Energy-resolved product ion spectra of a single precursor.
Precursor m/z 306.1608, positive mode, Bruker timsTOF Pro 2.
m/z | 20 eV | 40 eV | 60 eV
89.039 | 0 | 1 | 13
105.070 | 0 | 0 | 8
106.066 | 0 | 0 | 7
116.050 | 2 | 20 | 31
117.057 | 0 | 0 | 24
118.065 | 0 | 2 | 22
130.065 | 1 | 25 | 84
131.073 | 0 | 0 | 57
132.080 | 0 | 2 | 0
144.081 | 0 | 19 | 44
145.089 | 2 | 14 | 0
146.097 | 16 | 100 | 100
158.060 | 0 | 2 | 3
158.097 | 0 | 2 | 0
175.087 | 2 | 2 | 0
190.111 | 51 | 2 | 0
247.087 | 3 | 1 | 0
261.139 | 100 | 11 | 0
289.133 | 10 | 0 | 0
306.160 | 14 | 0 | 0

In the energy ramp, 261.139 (C18H17N2+) starts as the base peak and 146.097 (C10H12N+) ends as it.
adduct: [M+H]+
fragments: 261.139 C18H17N2+; 190.111 C11H14N2O+; 146.097 C10H12N+; 145.089 C10H11N+; 144.081 C10H10N+; 131.073 C9H9N+; 130.065 C9H8N+; 118.065 C8H8N+
formula: C19H19N3O
name: 1-[(3-cyanophenyl)methyl]-2-methyl-1,2,3,4-tetrahydroquinoline-4-carboxamide
smiles: CC1CC(C(N)=O)c2ccccc2N1Cc1cccc(C#N)c1
